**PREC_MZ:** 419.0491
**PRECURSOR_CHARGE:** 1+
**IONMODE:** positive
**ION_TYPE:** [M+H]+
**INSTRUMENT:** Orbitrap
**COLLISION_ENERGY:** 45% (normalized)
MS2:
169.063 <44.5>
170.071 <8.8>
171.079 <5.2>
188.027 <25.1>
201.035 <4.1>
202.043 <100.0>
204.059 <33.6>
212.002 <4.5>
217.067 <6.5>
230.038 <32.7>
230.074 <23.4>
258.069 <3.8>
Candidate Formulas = C17H18Cl2FN2O3P (+0.5 ppm), C19H16Cl2N4OS (-0.9 ppm), C16H11ClN6O6 (-2.5 ppm), C18H14ClF3O6 (-3.1 ppm), C9H16ClF4N4O6P (-3.3 ppm); 153 CHNOPSFCl formulas within 5 ppm
Formula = C19H16Cl2N4OS
Precursor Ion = C19H17Cl2N4OS+
Rdbe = 13
Smiles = C12CCN(CC1)c1cc(C#N)c(SCC(=O)Nc3cc(Cl)ccc3Cl)nc12
